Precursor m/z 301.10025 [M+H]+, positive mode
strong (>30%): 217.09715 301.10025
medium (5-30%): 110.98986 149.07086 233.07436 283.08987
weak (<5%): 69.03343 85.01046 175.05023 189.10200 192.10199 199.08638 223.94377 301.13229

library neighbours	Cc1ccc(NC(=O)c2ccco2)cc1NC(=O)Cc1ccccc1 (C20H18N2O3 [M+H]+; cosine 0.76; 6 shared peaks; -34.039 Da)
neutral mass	300.0932
formula	C16H16N2O2S
fragments	283.08987 C16H15N2OS+, 233.07436 C12H13N2OS+, 217.09715 C12H13N2O2+, 149.07086 C8H9N2O+, 110.98986 C5H3OS+
groups	amide; benzene ring; thiophene
name	N-{3-[(cyclopropylcarbonyl)amino]-2-methylphenyl}thiophene-2-carboxamide
smiles	c1(NC(=O)c2cccs2)cccc(NC(=O)C2CC2)c1C
instrument	Orbitrap ID-X
collision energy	NCE 20%
